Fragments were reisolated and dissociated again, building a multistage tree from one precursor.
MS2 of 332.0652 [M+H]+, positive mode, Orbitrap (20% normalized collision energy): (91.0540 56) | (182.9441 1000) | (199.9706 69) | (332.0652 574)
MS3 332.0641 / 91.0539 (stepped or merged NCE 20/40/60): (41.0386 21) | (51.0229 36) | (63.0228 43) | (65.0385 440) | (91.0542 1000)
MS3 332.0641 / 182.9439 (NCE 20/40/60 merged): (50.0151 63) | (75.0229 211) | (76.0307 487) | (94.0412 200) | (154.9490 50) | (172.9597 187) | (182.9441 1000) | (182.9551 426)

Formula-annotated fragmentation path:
C17H19BrNO+, minus C10H12BrNO gives C7H7+
C17H19BrNO+, minus C10H15N gives C7H4BrO+
Q: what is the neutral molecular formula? C17H18BrNO. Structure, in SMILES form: O=C(NCCCCc1ccccc1)c1cccc(Br)c1.
